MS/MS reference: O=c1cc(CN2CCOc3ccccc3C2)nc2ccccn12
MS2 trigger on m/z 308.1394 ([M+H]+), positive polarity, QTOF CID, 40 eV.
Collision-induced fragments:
159.056 999 C9H7N2O+
131.061 561 C8H7N2+
202.098 311 C11H12N3O+
158.072 162 C9H8N3+
95.061 50
145.077 47
105.045 39
214.088 31
133.065 31 C9H9O+
174.103 30 C10H12N3+
146.071 30 C8H8N3+
105.070 20 C8H9+
